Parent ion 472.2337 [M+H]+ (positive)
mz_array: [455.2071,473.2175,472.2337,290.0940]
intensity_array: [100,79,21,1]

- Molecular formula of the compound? C27H29N5O3
- Annotate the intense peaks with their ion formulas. 455.2071 C27H27N4O3+
- What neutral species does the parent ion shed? H3N (ammonia) to 455.2071
- Name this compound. Zanubrutinib
- Top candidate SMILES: C=CC(=O)N1CCC(C2CCNc3c(C(N)=O)c(-c4ccc(Oc5ccccc5)cc4)nn32)CC1
- Which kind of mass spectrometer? Orbitrap ID-X
- Collision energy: 20% (normalized)
